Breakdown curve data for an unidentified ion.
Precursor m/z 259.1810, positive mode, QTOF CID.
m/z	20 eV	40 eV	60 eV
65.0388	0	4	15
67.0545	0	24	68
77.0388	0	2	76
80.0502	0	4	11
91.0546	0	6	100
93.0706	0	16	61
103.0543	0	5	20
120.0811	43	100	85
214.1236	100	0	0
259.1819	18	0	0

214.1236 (C14H16NO+) is most intense at low collision energy but is overtaken by 91.0546 (C7H7+) at high collision energy.
{"adduct": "[M+H]+", "fragments": "214.1236 C14H16NO+; 120.0811 C8H10N+; 103.0543 C8H7+; 93.0706 C7H9+; 91.0546 C7H7+; 80.0502 C5H6N+; 77.0388 C6H5+; 67.0545 C5H7+", "formula": "C16H22N2O", "smiles": "Cc1ccc(CN(C)C)cc1NC(=O)C1CC=CC1", "name": "N-{5-[(dimethylamino)methyl]-2-methylphenyl}cyclopent-3-ene-1-carboxamide"}
